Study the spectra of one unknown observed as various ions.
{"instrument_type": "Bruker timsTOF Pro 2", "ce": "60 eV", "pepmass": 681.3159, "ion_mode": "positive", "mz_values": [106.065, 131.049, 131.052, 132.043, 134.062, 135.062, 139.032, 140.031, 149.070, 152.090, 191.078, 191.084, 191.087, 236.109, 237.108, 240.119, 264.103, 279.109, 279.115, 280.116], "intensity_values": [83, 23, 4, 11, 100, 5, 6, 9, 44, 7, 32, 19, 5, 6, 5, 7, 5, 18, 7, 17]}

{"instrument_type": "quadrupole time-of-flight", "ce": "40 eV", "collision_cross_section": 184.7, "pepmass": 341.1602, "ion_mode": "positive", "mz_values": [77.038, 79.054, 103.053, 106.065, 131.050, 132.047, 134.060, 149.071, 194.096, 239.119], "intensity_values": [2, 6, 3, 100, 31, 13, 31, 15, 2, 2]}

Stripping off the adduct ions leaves 340.1543 from 681.3159 as [2M+H]+, 340.1529 from 341.1602 as [M+H]+.
{"formula": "C18H20N4O3", "fragments": "from the [2M+H]+ precursor, 149.070 C8H9N2O+, 134.062 C8H8NO+, 132.043 C8H6NO+, 131.049 C9H7O+, 106.065 C7H8N+", "smiles": "C(=O)(CC(NC(N)=O)c1ccccc1)NC(C(N)=O)c1ccccc1"}
